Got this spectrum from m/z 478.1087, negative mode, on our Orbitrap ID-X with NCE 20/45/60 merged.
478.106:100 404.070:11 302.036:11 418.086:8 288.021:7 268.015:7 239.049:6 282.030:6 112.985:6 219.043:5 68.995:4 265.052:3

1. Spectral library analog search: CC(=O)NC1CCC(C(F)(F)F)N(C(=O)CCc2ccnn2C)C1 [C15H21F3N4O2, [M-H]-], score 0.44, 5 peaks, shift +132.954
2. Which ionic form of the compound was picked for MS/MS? [M-H]-
3. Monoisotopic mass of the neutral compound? 479.1160
4. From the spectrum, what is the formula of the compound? C24H19ClFN5O3
5. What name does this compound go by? HBV-IN-4
6. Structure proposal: N#Cc1ccc(Cn2nc(-c3cc(Cl)c(NCC(O)CO)nc3F)c3ccccc3c2=O)cc1
